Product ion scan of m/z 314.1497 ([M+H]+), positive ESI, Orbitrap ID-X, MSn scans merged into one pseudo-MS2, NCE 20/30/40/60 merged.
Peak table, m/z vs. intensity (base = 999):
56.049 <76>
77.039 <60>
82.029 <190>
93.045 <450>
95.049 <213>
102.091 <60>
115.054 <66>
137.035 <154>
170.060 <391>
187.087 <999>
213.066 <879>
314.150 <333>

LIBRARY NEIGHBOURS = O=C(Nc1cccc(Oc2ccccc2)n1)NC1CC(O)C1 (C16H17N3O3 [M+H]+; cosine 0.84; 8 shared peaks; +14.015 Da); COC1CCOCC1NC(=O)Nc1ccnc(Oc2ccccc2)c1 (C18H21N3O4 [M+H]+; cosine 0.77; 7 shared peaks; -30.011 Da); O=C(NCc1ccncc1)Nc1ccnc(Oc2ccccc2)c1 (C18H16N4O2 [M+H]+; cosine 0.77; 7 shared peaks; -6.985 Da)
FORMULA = C17H19N3O3
DIAGNOSTIC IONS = 77.039 = phenyl
GROUPS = alcohol, urea, benzene ring, pyridine
SMILES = O=C(NCC1CC(O)C1)Nc1cccc(Oc2ccccc2)n1
